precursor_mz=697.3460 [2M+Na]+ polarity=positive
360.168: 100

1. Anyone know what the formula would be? C20H23N3O2
2. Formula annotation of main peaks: 360.168 C20H23N3NaO2+
3. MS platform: Bruker timsTOF Pro 2
4. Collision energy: stepped 20/40/60 eV
5. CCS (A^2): 254.4
